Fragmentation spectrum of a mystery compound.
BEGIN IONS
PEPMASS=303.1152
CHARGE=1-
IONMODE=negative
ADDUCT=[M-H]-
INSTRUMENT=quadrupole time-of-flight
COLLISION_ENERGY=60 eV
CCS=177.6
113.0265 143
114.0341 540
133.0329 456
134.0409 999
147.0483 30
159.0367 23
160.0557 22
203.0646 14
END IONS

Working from [M-H]-: M = 303.1152 + 1.0073 = 304.1225 Da.
Accurate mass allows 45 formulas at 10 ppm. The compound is C16H17FN2O3 (+0.5 ppm, 9 rings plus double bonds).
Fragment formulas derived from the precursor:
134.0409 C8H5FN-, loss of C8H11NO3
133.0329 C8H4FN-, loss of C8H12NO3
114.0341 C8H4N-, loss of C8H12FNO3
Product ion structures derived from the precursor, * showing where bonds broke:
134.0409 *c1cc2c(F)cccc2[nH]1
133.0329 *c1cc2c(F)cccc2[nH]1
114.0341 *c1cc2c(*)cccc2[nH]1
So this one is 2-[1-(4-fluoro-1H-indole-2-carbonyl)piperidin-4-yl]acetic acid, C16H17FN2O3, with SMILES O=C(O)CC1CCN(C(=O)c2cc3c(F)cccc3[nH]2)CC1.
